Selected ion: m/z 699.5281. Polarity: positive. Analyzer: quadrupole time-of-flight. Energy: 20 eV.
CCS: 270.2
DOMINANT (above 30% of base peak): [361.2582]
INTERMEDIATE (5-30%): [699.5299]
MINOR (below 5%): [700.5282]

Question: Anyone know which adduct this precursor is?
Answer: [2M+Na]+
Question: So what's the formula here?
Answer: C18H34N4O2
Question: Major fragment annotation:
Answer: 361.2582 C18H34N4NaO2+
Question: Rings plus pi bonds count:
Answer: 4
